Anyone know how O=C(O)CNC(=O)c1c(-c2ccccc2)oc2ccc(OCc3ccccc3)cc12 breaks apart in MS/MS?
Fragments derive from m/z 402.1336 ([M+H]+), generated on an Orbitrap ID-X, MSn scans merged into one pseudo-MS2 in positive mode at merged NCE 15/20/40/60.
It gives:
327.1015 100
236.0467 58
180.0570 43
152.0620 32
208.0519 30
91.0542 23
105.0335 7
82.0049 6
126.0464 4
54.0100 3
281.0962 3
